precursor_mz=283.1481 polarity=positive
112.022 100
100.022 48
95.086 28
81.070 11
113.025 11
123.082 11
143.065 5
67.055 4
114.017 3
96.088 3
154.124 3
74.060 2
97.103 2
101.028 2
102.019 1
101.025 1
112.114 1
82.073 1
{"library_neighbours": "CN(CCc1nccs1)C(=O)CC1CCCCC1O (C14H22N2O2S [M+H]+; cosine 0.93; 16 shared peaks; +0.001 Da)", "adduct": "[M+H]+", "candidate_formulas": "C14H22N2O2S (+2.2 ppm), C11H21ClF2N4 (-5.2 ppm), C11H20F2N2O4 (+6.1 ppm); 21 CHNOPSFCl formulas within 10 ppm", "formula": "C14H22N2O2S", "precursor_ion": "C14H23N2O2S+", "fragments": "123.082 C8H11O+; 112.022 C5H6NS+; 100.022 C4H6NS+; 95.086 C7H11+; 81.070 C6H9+", "smiles": "CN(CCc1nccs1)C(=O)CC1(O)CCCCC1", "instrument": "Bruker timsTOF Pro 2", "collision_energy": "40 eV", "ccs": "163.9"}
